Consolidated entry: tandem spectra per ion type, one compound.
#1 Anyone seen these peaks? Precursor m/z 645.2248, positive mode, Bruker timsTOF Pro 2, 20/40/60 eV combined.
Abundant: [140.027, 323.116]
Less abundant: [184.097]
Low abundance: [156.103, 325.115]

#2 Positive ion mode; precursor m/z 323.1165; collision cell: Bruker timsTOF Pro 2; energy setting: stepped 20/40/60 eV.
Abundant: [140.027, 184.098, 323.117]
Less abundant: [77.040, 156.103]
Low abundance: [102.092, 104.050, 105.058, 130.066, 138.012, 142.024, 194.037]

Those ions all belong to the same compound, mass 322.1088 from 645.2248 as [2M+H]+, 322.1092 from 323.1165 as [M+H]+.
{"formula": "C16H19ClN2O3", "fragments": "from the [M+H]+ precursor, 184.098 C9H14NO3+; 156.103 C8H14NO2+; 140.027 C7H7ClN+; 102.092 C5H12NO+; 77.040 C6H5+", "smiles": "O=C(C1CC(=O)N(c2ccccc2Cl)C1)N1CCCOCC1"}
